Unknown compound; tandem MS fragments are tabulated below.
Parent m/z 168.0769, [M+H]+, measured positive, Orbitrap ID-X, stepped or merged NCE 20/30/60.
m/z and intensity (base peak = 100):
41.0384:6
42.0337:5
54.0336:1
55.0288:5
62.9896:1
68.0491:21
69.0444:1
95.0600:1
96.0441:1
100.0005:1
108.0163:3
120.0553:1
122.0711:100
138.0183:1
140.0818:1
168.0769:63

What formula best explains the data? C7H9N3O2
Candidate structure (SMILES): c1nc2n(n1)CCCC2C(=O)O
